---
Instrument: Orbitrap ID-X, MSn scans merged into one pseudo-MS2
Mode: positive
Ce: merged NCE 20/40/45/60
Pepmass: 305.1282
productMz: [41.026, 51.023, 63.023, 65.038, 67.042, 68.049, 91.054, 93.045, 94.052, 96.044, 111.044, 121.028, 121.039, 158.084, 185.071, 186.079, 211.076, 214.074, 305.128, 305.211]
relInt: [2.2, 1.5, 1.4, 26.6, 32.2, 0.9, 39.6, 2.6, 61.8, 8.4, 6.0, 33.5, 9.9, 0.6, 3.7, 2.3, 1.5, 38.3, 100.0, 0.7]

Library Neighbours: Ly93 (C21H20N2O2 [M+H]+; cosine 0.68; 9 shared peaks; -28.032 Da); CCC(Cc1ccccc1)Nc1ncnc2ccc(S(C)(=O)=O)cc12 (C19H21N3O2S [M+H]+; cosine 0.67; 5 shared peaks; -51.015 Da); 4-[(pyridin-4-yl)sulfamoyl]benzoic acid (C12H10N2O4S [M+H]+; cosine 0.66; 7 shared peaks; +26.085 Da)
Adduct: [M+H]+
Formula: C19H16N2O2
Fragments: 214.074 C12H10N2O2+; 185.071 C11H9N2O+; 121.039 C6H5N2O+; 121.028 C7H5O2+; 94.052 C5H6N2+; 91.054 C7H7+; 65.038 C5H5+
Diagnostic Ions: 91.054 = benzyl/tropylium
Smiles: c1cccc(COc2ccc(C(=O)Nc3cccnc3)cc2)c1
